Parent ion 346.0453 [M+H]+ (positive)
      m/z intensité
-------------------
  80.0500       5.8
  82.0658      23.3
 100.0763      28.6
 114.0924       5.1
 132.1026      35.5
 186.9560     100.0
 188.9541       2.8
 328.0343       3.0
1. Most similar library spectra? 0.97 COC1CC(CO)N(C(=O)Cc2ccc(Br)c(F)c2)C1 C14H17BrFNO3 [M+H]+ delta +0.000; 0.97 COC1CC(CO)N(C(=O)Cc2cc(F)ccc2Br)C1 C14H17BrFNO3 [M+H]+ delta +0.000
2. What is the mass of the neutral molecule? 345.0376
3. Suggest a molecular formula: C14H17BrFNO3
4. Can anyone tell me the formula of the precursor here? C14H18BrFNO3+
5. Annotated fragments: 186.9560 C7H5BrF+, 132.1026 C6H14NO2+, 100.0763 C5H10NO+, 82.0658 C5H8N+, 80.0500 C5H6N+
6. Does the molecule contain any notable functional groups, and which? amide; alcohol; methoxy; benzene ring; pyrrolidine; aryl fluoride; aryl bromide
7. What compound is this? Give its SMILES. COC1CC(CO)N(C(=O)Cc2ccc(F)c(Br)c2)C1
8. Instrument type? Bruker timsTOF Pro 2
9. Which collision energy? 40 eV
10. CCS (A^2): 168.7
